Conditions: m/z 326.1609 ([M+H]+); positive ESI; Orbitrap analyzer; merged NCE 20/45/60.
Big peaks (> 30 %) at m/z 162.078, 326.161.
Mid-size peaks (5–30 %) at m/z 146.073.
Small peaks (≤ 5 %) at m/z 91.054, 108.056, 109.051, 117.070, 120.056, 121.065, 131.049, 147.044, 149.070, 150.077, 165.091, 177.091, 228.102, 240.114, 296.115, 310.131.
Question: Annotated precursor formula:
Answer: C17H20N5O2+
Question: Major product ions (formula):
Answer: 177.091 C11H13O2+; 162.078 C7H8N5+; 146.073 C10H10O+
Question: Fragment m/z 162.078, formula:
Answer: C7H8N5+
Question: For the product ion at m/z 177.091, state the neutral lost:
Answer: C6H7N5
Question: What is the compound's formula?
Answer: C17H19N5O2
Question: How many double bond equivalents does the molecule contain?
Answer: 11
Question: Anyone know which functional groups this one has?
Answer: methoxy; aniline nitrogen; benzene ring; pyrimidine
Question: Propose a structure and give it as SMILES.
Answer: COc1cc2c(cc1OC)CN(c1cc(C)nc3ncnn13)CC2
